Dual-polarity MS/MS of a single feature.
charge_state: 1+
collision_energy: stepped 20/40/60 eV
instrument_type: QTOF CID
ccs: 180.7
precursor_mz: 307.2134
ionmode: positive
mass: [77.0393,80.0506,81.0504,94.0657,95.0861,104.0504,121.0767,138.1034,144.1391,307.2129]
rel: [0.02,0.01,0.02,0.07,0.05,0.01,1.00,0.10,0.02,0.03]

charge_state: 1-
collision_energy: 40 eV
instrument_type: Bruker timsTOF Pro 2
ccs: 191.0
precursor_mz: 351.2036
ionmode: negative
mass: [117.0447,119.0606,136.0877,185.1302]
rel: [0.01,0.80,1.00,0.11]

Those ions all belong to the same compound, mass 306.2061 from 307.2134 as [M+H]+; 306.2054 from 351.2036 as [M+HCOO]-.
Which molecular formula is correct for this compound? C16H26N4O2
Identify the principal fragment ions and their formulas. from the [M+H]+ precursor, 138.1034 C7H12N3+, 121.0767 C7H9N2+, 95.0861 C7H11+, 94.0657 C6H8N+
Structure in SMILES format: COCC1CCC(NC(=O)NC2CCCc3cn[nH]c32)CC1
